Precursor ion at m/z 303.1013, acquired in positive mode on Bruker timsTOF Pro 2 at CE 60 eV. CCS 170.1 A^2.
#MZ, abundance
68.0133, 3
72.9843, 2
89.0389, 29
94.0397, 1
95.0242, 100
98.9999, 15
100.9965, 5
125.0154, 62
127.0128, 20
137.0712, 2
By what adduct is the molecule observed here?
[M+H]+
Anyone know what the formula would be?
C15H15ClN4O
Compound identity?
3-[(2-chlorophenyl)methyl]-5-(1-propyl-1H-pyrazol-4-yl)-1,2,4-oxadiazole
Which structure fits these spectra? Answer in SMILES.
CCCn1cc(-c2nc(Cc3ccccc3Cl)no2)cn1
